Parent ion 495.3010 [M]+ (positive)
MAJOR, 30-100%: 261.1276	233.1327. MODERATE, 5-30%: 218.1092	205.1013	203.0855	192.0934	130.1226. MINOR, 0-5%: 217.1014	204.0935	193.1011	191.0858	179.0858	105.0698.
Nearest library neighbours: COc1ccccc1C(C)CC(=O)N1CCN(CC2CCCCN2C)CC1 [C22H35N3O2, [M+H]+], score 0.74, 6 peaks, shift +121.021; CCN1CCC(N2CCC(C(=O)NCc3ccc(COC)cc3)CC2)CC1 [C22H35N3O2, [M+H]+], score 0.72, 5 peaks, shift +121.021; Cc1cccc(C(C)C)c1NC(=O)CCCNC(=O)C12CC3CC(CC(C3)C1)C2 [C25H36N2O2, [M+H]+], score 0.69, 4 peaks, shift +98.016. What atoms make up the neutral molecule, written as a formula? C33H39N2O2+. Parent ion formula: C33H39N2O2+. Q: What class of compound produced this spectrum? Anilides. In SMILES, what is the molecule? Cc1ccc(-c2ccc3c(c2)C=C(C(=O)Nc2ccc(C[N+](C)(C)C4CCOCC4)cc2)CCC3)cc1. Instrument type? Orbitrap ID-X. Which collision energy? 60% (normalized).
